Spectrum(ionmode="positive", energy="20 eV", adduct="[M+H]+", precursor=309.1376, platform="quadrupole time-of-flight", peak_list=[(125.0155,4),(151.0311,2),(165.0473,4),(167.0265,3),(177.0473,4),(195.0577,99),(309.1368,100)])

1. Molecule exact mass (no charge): 308.1292
2. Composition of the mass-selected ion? C16H22ClN2O2+
3. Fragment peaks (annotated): 195.0577 C11H12ClO+; 165.0473 C10H10Cl+; 125.0155 C7H6Cl+
4. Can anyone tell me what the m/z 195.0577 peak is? C11H12ClO+
5. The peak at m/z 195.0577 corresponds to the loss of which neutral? C5H10N2O
6. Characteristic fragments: 125.0155 = chlorobenzyl
7. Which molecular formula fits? C16H21ClN2O2
8. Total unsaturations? 7
9. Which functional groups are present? amide, primary amine, benzene ring, pyrrolidine, aryl chloride
10. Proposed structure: NC1CCN(C(=O)C2(c3ccc(Cl)cc3)CCOCC2)C1
11. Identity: (3R)-1-[4-(4-chlorophenyl)oxane-4-carbonyl]pyrrolidin-3-amine
